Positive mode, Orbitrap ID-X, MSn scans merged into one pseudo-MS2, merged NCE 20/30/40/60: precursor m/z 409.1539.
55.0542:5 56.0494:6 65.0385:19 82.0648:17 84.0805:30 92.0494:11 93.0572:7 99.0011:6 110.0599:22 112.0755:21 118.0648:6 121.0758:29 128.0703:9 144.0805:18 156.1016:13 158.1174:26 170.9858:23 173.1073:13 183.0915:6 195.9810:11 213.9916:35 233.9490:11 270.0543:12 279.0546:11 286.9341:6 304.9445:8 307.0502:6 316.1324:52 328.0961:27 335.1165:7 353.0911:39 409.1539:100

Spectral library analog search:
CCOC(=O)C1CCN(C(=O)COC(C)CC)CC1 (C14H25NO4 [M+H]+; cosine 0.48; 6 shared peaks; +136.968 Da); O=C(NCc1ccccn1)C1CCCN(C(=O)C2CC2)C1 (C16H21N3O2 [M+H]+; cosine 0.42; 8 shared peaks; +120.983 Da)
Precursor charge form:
[M+H]+
What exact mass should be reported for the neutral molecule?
408.1467
Composition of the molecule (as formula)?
C18H24N4O5S
Which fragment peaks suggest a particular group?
84.0805 = tetrahydropyridinium (piperidine type)
What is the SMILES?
CCCCn1c(=O)[nH]c2c(C(=O)N3CCC(C(=O)OCC)CC3)snc2c1=O
